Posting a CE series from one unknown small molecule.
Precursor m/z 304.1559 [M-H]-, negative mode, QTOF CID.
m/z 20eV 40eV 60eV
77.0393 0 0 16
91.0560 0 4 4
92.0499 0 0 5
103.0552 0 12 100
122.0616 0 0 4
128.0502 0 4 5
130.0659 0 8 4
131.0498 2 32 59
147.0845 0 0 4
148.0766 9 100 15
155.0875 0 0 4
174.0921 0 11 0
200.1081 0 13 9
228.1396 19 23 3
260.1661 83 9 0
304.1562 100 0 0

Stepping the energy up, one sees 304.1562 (C17H22NO4-) lose its lead to 103.0552 (C8H7-).
Assign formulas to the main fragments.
260.1661 C16H22NO2-; 228.1396 C15H18NO-; 200.1081 C13H14NO-; 174.0921 C11H12NO-; 148.0766 C9H10NO-; 131.0498 C9H7O-; 103.0552 C8H7-; 77.0393 C6H5-
Formula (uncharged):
C17H23NO4
SMILES:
COC1CCCCC1NC(=O)CCc1ccccc1C(=O)O
What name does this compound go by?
2-(2-{[(1S,2S)-2-methoxycyclohexyl]carbamoyl}ethyl)benzoic acid
